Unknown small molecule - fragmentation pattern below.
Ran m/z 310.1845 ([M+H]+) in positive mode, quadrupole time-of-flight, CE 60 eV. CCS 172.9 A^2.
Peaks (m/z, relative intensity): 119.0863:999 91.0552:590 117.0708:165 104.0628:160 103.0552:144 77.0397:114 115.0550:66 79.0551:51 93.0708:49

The [M+H]+ assignment implies a neutral mass of 310.1845 - 1.0073 = 309.1772 Da.
Candidates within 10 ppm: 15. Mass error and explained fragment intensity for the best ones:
C12H22F3N5O -1.4 ppm, 100%
C15H21F2N5 +2.3 ppm, 100%
C17H27NO2S +3.1 ppm, 100%
C14H23N5O3 -9.3 ppm, 100%
Tied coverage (C17H27NO2S / C15H21F2N5). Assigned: C17H27NO2S | +3.1 ppm | RDBE 5
Fragment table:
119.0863 C9H11+, loss of C8H17NO2S
117.0708 C9H9+, loss of C8H19NO2S
104.0628 C8H8+, loss of C9H20NO2S
103.0552 C8H7+, loss of C9H21NO2S
93.0708 C7H9+, loss of C10H19NO2S
91.0552 C7H7+, loss of C10H21NO2S; benzyl/tropylium
77.0397 C6H5+, loss of C11H23NO2S; phenyl
Likely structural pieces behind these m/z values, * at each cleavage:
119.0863 *Cc1cc(C)ccc1C
117.0708 *Cc1cc(C)ccc1C
104.0628 *c1cc(C)ccc1C
103.0552 *c1cc(C)ccc1C
Final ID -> CCC(C)(C)NC(=O)C(C)S(=O)Cc1cc(C)ccc1C | C17H27NO2S
Stereochemistry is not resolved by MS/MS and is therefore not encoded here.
